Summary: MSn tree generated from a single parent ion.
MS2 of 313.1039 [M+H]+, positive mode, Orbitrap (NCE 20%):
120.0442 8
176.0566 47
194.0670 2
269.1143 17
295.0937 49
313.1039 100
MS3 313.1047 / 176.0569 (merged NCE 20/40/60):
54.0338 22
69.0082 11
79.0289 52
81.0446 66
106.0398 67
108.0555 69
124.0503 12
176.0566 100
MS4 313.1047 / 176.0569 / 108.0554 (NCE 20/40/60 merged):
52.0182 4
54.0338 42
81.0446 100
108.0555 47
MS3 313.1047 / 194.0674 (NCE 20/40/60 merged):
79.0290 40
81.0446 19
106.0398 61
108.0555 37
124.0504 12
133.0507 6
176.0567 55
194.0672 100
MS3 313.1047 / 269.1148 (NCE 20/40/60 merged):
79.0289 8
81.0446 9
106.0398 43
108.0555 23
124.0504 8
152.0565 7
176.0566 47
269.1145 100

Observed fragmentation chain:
C14H13N6O3+, minus C7H7NO2 gives C7H6N5O+
C14H13N6O3+, minus CO2 gives C13H13N6O+
{"formula": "C14H12N6O3", "class": "Pteridines and derivatives", "smiles": "C(=O)(O)c1ccc(NCc2cnc3[nH]c(N)nc(=O)c3n2)cc1"}
